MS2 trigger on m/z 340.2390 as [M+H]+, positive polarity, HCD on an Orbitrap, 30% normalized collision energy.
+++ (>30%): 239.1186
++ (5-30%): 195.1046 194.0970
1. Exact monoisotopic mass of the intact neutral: 339.2311
2. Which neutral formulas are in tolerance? C21H29N3O (+1.9 ppm), C11H27F2N9O (+3.1 ppm), C11H30FN9S (-3.4 ppm), C15H31F2N3O3 (-4.8 ppm); 9 CHNOPSFCl formulas within 5 ppm
3. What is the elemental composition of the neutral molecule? C21H29N3O
4. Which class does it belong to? Pyridines and derivatives / Pheniramines
5. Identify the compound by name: disopyramide
6. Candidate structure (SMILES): CC(C)N(CCC(C(N)=O)(c1ccccc1)c1ccccn1)C(C)C
